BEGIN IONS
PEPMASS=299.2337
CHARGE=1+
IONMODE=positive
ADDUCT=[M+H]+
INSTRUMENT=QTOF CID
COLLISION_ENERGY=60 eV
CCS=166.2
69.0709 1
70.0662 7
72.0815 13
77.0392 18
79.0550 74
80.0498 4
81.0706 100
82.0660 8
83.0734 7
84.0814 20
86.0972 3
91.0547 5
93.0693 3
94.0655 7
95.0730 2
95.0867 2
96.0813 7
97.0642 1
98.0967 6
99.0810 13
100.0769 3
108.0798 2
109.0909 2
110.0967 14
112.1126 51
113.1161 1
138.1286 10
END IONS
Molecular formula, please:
C16H30N2O3
Elucidated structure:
CC(OCC1CCCCO1)C(=O)N1CCCC(C(C)N)C1
